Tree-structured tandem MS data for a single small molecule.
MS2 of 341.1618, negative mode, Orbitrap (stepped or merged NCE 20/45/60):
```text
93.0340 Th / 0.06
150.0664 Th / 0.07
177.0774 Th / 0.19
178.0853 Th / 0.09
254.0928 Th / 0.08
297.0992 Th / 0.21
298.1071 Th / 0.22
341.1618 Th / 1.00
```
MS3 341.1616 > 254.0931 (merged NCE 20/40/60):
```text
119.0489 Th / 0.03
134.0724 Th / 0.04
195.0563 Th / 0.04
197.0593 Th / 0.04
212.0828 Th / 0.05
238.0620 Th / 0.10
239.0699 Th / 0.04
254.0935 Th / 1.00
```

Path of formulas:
C18H21N4O3- -(C4H9NO)-> C14H12N3O2-
{"adduct": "[M-H]-", "formula": "C18H22N4O3", "smiles": "CC(C)Oc1ccc(C(=O)Nc2nn(C)c3c2C(C)CC(=O)N3)cc1"}
